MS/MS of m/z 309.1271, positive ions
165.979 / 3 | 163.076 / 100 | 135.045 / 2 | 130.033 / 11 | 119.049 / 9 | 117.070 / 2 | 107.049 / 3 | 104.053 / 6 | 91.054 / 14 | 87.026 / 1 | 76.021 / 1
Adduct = [M+H]+
Formula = C15H20N2O3S
Precursor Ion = C15H21N2O3S+
Smiles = C(=O)(NC(C)c1ccc2c(c1)OCCO2)N1CCSCC1
Instrument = Bruker timsTOF Pro 2
Collision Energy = 40 eV
Ccs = 173.5
